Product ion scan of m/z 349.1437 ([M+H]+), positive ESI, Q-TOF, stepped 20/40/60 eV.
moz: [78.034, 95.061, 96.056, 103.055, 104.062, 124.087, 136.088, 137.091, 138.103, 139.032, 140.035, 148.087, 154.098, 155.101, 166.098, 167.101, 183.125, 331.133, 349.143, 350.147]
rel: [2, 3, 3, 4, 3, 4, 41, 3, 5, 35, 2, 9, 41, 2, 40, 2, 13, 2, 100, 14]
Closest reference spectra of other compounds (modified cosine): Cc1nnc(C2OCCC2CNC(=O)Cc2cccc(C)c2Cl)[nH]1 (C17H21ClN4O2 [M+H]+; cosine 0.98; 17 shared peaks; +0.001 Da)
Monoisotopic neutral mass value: 348.1353
Which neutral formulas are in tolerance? C12H24ClF3N4S (+0.6 ppm), C17H21ClN4O2 (+3.2 ppm), C12H21FN6O3S (-4.5 ppm), C15H22F6S (+5.1 ppm); 82 CHNOPSFCl formulas within 10 ppm
So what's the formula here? C17H21ClN4O2
What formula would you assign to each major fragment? 183.125 C8H15N4O+, 166.098 C8H12N3O+, 154.098 C7H12N3O+, 139.032 C8H8Cl+, 136.088 C7H10N3+
SMILES: Cc1ccc(CC(=O)NCC2CCOC2c2nnc(C)[nH]2)c(Cl)c1
